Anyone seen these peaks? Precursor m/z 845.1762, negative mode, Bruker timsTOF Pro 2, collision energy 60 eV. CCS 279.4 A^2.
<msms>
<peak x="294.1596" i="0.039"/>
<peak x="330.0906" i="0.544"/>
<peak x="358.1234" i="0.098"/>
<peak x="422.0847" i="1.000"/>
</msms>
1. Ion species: [2M-H]-
2. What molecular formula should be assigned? C18H21N3O5S2
3. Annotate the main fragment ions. 422.0847 C18H20N3O5S2-
